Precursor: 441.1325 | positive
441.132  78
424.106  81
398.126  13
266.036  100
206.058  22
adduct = [M+H]+
neutral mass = 440.1251
formula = C22H21ClN4O4
smiles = NC(=O)NCCCC(NC(=O)c1cc(-c2ccc(Cl)cc2)nc2ccccc12)C(=O)O
name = EiM08-22269
instrument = Orbitrap ID-X
collision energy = NCE 20
